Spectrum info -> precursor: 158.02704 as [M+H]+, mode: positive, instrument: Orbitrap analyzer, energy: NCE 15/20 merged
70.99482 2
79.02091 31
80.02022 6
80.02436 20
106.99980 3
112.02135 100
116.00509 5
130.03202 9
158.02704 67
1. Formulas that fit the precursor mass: C6H7NO2S (+0.1 ppm), C4HF2N5 (-1.5 ppm)
2. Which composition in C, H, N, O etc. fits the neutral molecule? C6H7NO2S
3. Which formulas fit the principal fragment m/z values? 130.03202 C5H8NOS+, 112.02135 C5H6NS+
4. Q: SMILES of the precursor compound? OC(=O)Cc1csc(C)n1
